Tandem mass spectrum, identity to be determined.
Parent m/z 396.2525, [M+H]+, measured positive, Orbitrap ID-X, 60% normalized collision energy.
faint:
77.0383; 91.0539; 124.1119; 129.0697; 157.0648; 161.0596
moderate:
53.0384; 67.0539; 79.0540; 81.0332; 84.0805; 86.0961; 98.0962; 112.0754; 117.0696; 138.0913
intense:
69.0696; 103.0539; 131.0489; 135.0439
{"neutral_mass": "395.2460", "precursor_ion": "C25H34NO3+", "fragments": "135.0439 C8H7O2+; 131.0489 C9H7O+; 103.0539 C8H7+", "diagnostic_ions": "84.0805 = tetrahydropyridinium (piperidine type)", "formula": "C25H33NO3", "rdbe": "10", "class": "Organoheterocyclic compounds > Benzodioxoles", "np_class": "Alkaloids; Lysine alkaloids; Piperidine alkaloids", "groups": "amide, benzene ring, piperidine", "smiles": "C(=CCCCCCCC=CC=CC(=O)N1CCCCC1)c1ccc2c(c1)OCO2", "name": "Piperchabamide c", "reported_from": "Piper retrofractum, Piper longum"}
